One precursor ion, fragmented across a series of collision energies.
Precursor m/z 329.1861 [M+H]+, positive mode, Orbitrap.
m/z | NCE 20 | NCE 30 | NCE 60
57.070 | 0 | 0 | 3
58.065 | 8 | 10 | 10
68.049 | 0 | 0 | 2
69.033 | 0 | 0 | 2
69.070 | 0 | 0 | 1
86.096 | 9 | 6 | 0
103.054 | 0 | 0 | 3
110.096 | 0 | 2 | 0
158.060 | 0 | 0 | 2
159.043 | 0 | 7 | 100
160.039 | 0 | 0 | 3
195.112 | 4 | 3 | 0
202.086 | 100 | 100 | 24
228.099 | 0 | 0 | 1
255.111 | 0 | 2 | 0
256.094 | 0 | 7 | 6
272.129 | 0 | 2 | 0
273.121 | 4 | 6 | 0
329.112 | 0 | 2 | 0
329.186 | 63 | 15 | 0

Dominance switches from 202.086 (C12H12NO2+) to 159.043 (C10H7O2+) across the collision energy range.
Neutral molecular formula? C19H24N2O3. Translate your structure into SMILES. CCN1CCC2(CC1)OCCN2C(=O)c1oc2ccccc2c1C.
